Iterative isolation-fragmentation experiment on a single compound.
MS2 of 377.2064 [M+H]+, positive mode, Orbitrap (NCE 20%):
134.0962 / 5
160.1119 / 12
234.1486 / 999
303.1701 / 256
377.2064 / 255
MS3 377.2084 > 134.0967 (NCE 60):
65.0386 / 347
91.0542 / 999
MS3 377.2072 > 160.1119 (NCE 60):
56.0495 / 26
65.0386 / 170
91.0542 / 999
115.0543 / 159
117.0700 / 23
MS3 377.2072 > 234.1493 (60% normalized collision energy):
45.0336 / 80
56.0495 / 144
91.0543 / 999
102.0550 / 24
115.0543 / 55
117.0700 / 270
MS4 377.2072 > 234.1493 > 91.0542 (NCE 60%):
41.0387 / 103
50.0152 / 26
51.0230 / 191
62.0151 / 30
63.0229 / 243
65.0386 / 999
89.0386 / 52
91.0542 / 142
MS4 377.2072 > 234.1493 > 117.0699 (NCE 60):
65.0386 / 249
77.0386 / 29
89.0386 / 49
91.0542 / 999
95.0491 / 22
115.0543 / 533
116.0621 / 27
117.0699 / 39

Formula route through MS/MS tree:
C20H29N2O5+ -(C11H17NO5)-> C9H12N+
C20H29N2O5+ -(C9H15NO5)-> C11H14N+
C20H29N2O5+ -(C6H9NO3)-> C14H20NO2+ -(C7H13NO2)-> C7H7+
C20H29N2O5+ -(C6H9NO3)-> C14H20NO2+ -(C5H11NO2)-> C9H9+
Formula: C20H28N2O5
Smiles: CCOC(=O)C(CCc1ccccc1)NC(C)C(=O)N1CCCC1C(=O)O
Name: enalapril
